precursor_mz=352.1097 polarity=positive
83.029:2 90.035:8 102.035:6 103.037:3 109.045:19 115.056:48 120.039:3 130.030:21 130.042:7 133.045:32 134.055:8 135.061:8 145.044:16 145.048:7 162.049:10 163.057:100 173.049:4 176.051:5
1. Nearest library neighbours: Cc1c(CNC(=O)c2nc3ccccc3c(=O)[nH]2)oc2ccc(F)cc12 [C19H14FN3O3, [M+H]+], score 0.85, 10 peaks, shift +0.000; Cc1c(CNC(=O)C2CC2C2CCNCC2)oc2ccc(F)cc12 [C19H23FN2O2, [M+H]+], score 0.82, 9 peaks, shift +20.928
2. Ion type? [M+H]+
3. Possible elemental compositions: C19H14FN3O3 (+1.4 ppm), C11H24ClF2N3OS2 (+2.0 ppm), C16H18FN3O3S (-8.2 ppm); 95 CHNOPSFCl formulas within 10 ppm
4. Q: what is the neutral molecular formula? C19H14FN3O3
5. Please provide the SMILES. Cc1c(CNC(=O)c2n[nH]c(=O)c3ccccc23)oc2ccc(F)cc12
6. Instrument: Bruker timsTOF Pro 2
7. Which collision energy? 60 eV
8. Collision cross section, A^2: 259.3
